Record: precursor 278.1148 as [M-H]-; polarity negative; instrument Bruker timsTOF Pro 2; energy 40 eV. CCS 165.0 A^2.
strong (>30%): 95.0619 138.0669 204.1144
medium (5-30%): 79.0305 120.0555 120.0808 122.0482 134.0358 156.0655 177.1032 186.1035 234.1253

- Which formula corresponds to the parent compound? C13H17N3O4
- Suggested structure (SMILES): Cc1n[nH]c(C(=O)N2CC3COCC3(C(=O)O)C2)c1C
